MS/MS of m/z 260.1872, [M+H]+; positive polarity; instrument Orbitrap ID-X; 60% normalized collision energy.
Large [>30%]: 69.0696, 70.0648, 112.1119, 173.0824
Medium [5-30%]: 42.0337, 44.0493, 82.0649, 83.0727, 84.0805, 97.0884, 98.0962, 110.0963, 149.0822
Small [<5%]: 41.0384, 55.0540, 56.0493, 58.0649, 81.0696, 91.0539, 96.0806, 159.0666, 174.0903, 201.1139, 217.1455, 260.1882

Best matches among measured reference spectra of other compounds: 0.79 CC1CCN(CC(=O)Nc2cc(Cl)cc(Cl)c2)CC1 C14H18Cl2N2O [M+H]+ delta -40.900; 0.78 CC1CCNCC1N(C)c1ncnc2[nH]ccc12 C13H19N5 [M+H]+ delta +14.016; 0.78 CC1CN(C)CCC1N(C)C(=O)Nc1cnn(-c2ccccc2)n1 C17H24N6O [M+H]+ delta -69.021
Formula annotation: C14H21N5
SMILES: n1cnc2[nH]ccc2c1N(C)C1CN(C)CCC1C
